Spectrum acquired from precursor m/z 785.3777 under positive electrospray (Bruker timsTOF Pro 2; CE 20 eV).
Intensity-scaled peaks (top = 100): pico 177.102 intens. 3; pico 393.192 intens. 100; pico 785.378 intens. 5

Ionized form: [2M+H]+
Best-fit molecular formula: C22H24N4O3
What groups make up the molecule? amide; methoxy; urea; benzene ring; indole
Predicted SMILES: COc1ccc2[nH]cc(CCNC(=O)Nc3ccc(NC(=O)C4CC4)cc3)c2c1
